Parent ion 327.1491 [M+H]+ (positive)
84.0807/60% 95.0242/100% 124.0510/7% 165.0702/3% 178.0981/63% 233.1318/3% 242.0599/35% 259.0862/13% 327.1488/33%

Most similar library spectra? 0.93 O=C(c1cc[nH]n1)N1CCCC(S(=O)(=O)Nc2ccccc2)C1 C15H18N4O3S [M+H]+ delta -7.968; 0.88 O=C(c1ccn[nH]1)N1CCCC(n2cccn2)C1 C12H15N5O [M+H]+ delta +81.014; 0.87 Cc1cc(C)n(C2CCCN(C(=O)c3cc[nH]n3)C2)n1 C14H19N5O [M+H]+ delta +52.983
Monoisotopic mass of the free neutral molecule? 326.1413
Write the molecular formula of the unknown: C14H22N4O3S
Fragment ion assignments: 259.0862 C9H15N4O3S+; 242.0599 C9H12N3O3S+; 178.0981 C9H12N3O+; 95.0242 C4H3N2O+; 84.0807 C5H10N+
Which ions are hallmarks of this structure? 84.0807 = tetrahydropyridinium (piperidine type)
Anyone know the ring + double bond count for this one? 6
Proposed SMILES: O=C(c1cc[nH]n1)N1CCCC(S(=O)(=O)NC2CCCC2)C1
Which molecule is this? N-cyclopentyl-1-(1H-pyrazole-3-carbonyl)piperidine-3-sulfonamide
Instrument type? Bruker timsTOF Pro 2
Which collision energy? stepped 20/40/60 eV
Collision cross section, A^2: 173.0
